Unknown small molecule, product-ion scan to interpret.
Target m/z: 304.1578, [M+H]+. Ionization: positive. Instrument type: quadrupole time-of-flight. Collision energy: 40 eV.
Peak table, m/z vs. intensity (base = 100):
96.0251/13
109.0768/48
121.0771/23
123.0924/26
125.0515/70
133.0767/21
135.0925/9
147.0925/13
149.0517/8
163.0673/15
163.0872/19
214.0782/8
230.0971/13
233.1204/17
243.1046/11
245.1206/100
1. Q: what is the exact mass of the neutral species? 303.1495
2. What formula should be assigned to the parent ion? C15H19FN5O+
3. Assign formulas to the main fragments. 245.1206 C13H14FN4+, 233.1204 C12H14FN4+, 163.0872 C9H11N2O+, 163.0673 C9H8FN2+, 125.0515 C6H6FN2+
4. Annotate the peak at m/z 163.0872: C9H11N2O+
5. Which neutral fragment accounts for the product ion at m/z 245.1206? C2H5NO
6. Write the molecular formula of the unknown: C15H18FN5O
7. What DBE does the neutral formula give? 9
8. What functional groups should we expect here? amide, aniline nitrogen, pyridine, pyrrolidine, pyrazole, aryl fluoride
9. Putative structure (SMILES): Cc1c(C2CN(c3ccc(F)cn3)CC2C(N)=O)cnn1C
